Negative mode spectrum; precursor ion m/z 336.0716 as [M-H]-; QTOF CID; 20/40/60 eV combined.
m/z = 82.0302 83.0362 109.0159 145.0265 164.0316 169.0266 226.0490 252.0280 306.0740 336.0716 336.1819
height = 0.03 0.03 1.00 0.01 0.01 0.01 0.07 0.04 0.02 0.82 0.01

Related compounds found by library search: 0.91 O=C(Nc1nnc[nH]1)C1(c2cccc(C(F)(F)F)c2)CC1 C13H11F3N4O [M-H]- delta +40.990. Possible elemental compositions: C14H10F3N5O2 (+0.6 ppm), C11H17ClFN5O2S (+3.9 ppm), C20H8FN5 (+7.4 ppm); 83 CHNOPSFCl formulas within 10 ppm. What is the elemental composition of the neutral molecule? C14H10F3N5O2. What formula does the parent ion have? C14H9F3N5O2-. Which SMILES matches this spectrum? Cc1onc(-c2ccc(C(F)(F)F)cc2)c1C(=O)Nc1nnc[nH]1. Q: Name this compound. 5-methyl-N-(4H-1,2,4-triazol-3-yl)-3-[4-(trifluoromethyl)phenyl]-1,2-oxazole-4-carboxamide.
